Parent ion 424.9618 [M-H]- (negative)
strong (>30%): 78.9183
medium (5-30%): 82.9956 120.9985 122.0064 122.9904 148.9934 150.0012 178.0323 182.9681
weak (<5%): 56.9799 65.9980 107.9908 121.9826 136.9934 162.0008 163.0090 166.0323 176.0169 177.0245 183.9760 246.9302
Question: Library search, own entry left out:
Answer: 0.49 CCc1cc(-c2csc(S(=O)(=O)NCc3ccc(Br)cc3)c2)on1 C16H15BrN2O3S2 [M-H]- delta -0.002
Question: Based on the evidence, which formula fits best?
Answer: C16H15BrN2O3S2
Question: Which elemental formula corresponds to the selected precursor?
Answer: C16H14BrN2O3S2-
Question: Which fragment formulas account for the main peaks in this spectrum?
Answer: 182.9681 C6H3N2OS2-, 178.0323 C9H8NOS-, 150.0012 C7H4NOS-, 148.9934 C7H3NOS-, 122.0064 C6H4NS-, 120.9985 C6H3NS-, 82.9956 C4H3S-, 78.9183 Br-
Question: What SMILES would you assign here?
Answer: CCc1cc(-c2csc(S(=O)(=O)Nc3ccc(C)cc3Br)c2)on1
Question: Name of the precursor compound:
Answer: N-(2-bromo-4-methylphenyl)-4-(3-ethyl-1,2-oxazol-5-yl)thiophene-2-sulfonamide
Question: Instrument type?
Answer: Orbitrap ID-X
Question: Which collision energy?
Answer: NCE 60%
